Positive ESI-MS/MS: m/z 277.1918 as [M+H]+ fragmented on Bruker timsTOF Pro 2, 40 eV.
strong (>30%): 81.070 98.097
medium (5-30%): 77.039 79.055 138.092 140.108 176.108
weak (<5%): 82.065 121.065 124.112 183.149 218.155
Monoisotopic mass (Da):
276.1838
Which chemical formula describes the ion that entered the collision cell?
C16H25N2O2+
Annotate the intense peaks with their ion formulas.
176.108 C11H14NO+; 140.108 C8H14NO+; 138.092 C8H12NO+; 124.112 C8H14N+; 98.097 C6H12N+; 81.070 C6H9+; 79.055 C6H7+; 77.039 C6H5+
Formula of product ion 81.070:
C6H9+
Assign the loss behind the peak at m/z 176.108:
C5H11NO
Do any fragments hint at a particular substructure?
77.039 = phenyl
Give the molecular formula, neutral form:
C16H24N2O2
Q: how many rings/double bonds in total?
6
Anyone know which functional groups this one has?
amide; secondary amine; benzene ring
Identify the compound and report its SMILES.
CC(=O)NC1CCC(NCCOc2ccccc2)CC1
